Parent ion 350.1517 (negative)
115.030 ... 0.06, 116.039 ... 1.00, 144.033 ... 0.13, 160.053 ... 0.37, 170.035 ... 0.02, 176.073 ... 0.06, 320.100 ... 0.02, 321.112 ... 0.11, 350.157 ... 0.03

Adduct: [M-H]-
Neutral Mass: 351.1583
Candidate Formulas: C20H21N3O3 (+2.0 ppm), C18H26NO4P (-2.8 ppm), C8H21F4N9S (+3.7 ppm), C17H22F5NO (-9.1 ppm); 51 CHNOPSFCl formulas within 10 ppm
Formula: C20H21N3O3
Fragments: 321.112 C18H15N3O3-, 176.073 C10H10NO2-, 160.053 C8H6N3O-, 144.033 C8H4N2O-, 116.039 C7H4N2-
Smiles: CCOc1cc2c(cc1CNC(=O)c1ccc3[nH]cnc3c1)OC(C)C2
Instrument: Bruker timsTOF Pro 2
Collision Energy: 40 eV
Ccs: 196.1
